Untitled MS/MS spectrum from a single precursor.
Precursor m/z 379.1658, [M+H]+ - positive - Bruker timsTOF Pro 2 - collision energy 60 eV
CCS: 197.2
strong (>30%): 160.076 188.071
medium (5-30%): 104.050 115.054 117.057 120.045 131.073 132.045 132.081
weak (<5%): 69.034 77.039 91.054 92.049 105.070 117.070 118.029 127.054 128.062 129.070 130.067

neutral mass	378.1580
diagnostic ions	91.054 = benzyl/tropylium
formula	C22H22N2O4
rdbe	13
smiles	c1cc(N2CCCC2=O)ccc1C(=O)N1CC(C(=O)O)C(c2ccccc2)C1
